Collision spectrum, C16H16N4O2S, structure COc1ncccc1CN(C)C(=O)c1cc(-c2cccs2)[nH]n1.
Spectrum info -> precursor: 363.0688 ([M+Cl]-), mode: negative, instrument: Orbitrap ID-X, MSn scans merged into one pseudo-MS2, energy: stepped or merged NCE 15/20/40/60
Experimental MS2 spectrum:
65.0144 ... 18 <C3HN2->
107.0377 ... 4
107.9914 ... 9
119.0250 ... 3 <C6H3N2O->
121.0408 ... 7 <C6H5N2O->
135.0565 ... 3 <C7H7N2O->
149.0178 ... 5 <C7H5N2S->
163.0334 ... 6
176.0049 ... 6
238.0442 ... 9
250.0441 ... 4
270.0704 ... 3
277.0552 ... 6 <C15H9N4S->
280.0423 ... 7
295.0657 ... 3 <C15H11N4OS->
297.0446 ... 3 <C14H9N4O2S->
327.0918 ... 100 <C16H15N4O2S->
